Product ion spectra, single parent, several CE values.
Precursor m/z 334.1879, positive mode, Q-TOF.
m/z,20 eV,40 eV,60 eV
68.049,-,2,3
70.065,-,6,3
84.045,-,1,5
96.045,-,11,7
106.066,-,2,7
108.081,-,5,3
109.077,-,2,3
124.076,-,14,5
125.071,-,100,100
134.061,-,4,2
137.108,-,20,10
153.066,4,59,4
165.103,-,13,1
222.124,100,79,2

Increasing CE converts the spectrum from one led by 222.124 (C11H16N3O2+) to one led by 125.071 (C6H9N2O+).
{"adduct": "[M+H]+", "fragments": "222.124 C11H16N3O2+; 165.103 C9H13N2O+; 153.066 C7H9N2O2+; 137.108 C8H13N2+; 125.071 C6H9N2O+; 124.076 C7H10NO+; 96.045 C5H6NO+", "formula": "C16H23N5O3", "smiles": "CC(C)c1nc(C2CCCN2Cc2cc(=O)n(C)c(=O)n2C)no1"}
